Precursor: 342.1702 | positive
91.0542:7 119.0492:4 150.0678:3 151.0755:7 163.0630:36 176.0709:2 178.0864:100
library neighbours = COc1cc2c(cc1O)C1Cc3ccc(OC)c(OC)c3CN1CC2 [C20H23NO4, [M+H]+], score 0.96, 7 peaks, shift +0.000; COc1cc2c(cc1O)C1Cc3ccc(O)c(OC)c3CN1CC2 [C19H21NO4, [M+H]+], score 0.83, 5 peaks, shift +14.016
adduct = [M+H]+
formula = C20H23NO4
precursor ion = C20H24NO4+
fragments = 178.0864 C10H12NO2+, 163.0630 C9H9NO2+, 91.0542 C7H7+
class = Protoberberine alkaloids and derivatives
name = (+)-Corypalmine
smiles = COc1cc2c(cc1O)CCN1Cc3c(ccc(OC)c3OC)CC21
reported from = Annona leptopetala, Guatteria friesiana, Corydalis turtschaninovii, among others
instrument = Orbitrap ID-X
collision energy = 60% (normalized)
